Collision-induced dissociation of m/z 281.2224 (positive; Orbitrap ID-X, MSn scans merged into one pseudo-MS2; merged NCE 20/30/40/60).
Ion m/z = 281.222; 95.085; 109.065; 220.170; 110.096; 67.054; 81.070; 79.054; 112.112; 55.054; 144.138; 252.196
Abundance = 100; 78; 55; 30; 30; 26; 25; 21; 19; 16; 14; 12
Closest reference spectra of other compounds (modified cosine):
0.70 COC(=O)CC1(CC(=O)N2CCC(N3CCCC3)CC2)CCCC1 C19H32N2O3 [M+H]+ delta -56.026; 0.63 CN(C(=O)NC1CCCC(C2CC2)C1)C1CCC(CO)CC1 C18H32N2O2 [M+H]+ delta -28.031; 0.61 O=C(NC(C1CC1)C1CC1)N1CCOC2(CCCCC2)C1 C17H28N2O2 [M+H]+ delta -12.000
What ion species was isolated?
[M+H]+
What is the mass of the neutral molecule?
280.2151
Anyone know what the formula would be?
C16H28N2O2
MS2 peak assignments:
220.170 C14H22NO+, 112.112 C7H14N+, 110.096 C7H12N+, 109.065 C7H9O+, 95.085 C7H11+, 81.070 C6H9+, 79.054 C6H7+, 67.054 C5H7+
Give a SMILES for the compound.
COC1CCC(CNC(=O)C2NCC23CCCC3)CC1
